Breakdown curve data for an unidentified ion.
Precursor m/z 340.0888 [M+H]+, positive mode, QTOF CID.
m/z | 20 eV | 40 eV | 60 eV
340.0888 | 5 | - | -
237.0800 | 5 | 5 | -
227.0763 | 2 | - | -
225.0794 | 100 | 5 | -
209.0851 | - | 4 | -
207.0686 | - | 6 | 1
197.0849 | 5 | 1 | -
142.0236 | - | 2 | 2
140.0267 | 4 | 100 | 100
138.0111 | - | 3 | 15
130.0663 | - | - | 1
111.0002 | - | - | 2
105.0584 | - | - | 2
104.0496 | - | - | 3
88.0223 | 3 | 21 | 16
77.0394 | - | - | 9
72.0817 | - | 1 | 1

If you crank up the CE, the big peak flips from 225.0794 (C11H14ClN2O+) to 140.0267 (C7H7ClN+).
MS2 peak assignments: 225.0794 C11H14ClN2O+, 140.0267 C7H7ClN+, 138.0111 C7H5ClN+, 88.0223 C3H6NS+. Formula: C15H18ClN3O2S. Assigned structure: CN(C(=O)C1CSCN1)C1CCN(c2ccccc2Cl)C1=O. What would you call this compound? N-[1-(2-chlorophenyl)-2-oxopyrrolidin-3-yl]-N-methyl-1,3-thiazolidine-4-carboxamide.
